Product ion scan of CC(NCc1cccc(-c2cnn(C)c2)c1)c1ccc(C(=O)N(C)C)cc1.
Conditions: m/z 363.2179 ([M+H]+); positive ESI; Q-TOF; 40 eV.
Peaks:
strong (>30%): 171.0921
medium (5-30%): 275.1424 105.0337 318.1610 212.1186 213.1249
weak (<5%): 176.1072 274.1346
Collision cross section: 185.8
